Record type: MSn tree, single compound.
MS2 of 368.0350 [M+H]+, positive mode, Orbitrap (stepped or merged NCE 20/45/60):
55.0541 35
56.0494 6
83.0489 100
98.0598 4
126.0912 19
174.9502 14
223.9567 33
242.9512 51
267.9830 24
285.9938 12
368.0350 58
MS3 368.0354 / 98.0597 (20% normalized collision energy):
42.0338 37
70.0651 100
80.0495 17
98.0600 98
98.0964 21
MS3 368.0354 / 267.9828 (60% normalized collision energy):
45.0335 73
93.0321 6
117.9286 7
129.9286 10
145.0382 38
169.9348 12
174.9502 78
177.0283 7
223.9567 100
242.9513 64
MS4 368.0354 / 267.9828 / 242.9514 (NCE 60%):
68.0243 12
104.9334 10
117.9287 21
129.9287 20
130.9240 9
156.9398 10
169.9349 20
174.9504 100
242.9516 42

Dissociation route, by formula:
C13H15BrN5O3+, minus C8H7BrN4O2 gives C5H8NO+
C13H15BrN5O3+, minus C5H8O2 gives C8H7BrN5O+
1. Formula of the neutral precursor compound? C13H14BrN5O3
2. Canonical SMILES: C1COCC12COCCN2C(=O)c1nc2ncc(Br)cn2n1
